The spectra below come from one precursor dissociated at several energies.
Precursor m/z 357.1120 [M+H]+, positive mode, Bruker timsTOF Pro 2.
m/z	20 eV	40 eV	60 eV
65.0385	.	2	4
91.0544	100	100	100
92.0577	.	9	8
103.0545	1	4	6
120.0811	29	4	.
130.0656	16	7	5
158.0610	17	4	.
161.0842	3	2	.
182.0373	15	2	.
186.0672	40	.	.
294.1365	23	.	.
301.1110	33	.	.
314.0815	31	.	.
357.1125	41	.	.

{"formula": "C18H17ClN4O2", "smiles": "COc1cc(Cl)c(C)cc1NC(=O)c1cn(Cc2ccccc2)nn1"}
